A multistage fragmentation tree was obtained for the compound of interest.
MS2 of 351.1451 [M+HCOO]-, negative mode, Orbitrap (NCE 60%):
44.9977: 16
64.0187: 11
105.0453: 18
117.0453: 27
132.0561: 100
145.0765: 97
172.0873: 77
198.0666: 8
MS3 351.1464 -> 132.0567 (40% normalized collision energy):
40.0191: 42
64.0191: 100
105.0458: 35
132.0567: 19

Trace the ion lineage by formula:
C19H19N4O3- -(C12H13NO3)-> C7H6N3-
1. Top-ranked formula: C18H18N4O
2. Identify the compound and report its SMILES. N1C(=O)CCC(Nc2cc(C)c(C#N)cn2)C1c1ccccc1
3. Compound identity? rac-4-methyl-6-{[(2R,3S)-6-oxo-2-phenylpiperidin-3-yl]amino}pyridine-3-carbonitrile
